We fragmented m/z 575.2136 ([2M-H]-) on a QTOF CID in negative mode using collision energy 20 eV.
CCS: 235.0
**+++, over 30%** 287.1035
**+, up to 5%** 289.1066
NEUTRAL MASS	288.1110
FORMULA	C15H16N2O4
FRAGMENTS	287.1035 C15H15N2O4-
